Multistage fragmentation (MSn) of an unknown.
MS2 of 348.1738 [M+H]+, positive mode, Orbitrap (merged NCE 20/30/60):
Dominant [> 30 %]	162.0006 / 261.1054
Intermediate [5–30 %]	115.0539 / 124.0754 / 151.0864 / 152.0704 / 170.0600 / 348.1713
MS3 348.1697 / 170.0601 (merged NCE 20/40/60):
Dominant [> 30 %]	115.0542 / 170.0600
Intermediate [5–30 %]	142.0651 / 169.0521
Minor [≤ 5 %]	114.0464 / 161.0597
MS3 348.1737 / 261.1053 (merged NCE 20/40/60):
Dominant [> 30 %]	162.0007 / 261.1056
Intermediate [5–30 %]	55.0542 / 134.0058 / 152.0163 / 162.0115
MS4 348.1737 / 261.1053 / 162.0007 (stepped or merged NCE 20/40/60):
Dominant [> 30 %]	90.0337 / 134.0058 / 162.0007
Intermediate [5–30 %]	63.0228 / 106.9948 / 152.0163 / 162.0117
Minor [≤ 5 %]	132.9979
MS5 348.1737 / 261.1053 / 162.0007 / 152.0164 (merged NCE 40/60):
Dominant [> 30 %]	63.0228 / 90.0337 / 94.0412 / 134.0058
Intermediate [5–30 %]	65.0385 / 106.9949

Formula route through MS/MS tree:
C18H26N3O2S+, minus C7H18N2OS gives C11H8NO+
C18H26N3O2S+, minus C4H9NO gives C14H17N2OS+, minus C6H13N gives C8H4NOS+
Question: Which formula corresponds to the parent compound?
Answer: C18H25N3O2S
Question: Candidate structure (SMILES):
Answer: C1CCCN(C(=O)c2ccc(NC(=S)NC(=O)C(C)C)cc2)CC1
